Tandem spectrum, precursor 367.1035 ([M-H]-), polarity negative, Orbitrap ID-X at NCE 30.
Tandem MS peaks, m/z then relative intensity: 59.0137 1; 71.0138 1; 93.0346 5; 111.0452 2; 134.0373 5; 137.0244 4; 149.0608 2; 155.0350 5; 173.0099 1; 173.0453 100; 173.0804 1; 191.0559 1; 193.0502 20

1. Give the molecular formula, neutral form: C17H20O9
2. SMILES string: COc1cc(C=CC(=O)OC2C(O)CC(O)(C(=O)O)CC2O)ccc1O
3. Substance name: 4-Feruloylquinic acid
4. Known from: Coffea canephora, Coffea arabica
